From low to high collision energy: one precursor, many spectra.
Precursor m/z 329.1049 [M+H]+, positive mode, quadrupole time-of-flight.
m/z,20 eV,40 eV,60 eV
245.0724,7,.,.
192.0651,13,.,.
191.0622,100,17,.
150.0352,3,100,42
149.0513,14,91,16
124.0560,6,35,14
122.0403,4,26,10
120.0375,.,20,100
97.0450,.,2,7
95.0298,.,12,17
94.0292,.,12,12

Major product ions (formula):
191.0622 C10H8FN2O+; 150.0352 C8H5FNO+; 149.0513 C8H6FN2+; 124.0560 C7H7FN+; 122.0403 C7H5FN+; 95.0298 C6H4F+; 94.0292 C5H4NO+
Formula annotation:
C16H13FN4O3
Structure, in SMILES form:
Cc1nc(C(NC(=O)c2ncccc2O)c2ccccc2F)no1
Proposed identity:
N-[(2-fluorophenyl)(5-methyl-1,2,4-oxadiazol-3-yl)methyl]-3-hydroxypyridine-2-carboxamide
